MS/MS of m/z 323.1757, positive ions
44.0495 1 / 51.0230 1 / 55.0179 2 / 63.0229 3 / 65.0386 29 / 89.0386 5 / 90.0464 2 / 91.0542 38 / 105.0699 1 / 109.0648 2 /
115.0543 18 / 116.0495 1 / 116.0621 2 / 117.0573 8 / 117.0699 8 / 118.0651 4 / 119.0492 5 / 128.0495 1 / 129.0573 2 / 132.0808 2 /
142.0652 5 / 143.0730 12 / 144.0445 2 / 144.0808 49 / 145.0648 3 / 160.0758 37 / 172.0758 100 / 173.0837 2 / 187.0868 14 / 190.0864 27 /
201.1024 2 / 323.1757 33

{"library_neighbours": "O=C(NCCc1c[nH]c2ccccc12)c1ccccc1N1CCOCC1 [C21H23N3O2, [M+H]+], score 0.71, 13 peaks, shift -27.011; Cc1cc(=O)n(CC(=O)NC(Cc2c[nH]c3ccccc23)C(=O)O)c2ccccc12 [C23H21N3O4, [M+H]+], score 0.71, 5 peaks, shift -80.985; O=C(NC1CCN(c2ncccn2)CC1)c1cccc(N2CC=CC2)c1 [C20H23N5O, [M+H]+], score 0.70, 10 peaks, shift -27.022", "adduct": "[M+H]+", "formula": "C20H22N2O2", "smiles": "Cc1ccc2[nH]c(CNCCCOc3ccccc3)cc(=O)c2c1", "instrument": "Orbitrap ID-X, MSn scans merged into one pseudo-MS2", "collision_energy": "stepped or merged NCE 20/40/45/60"}
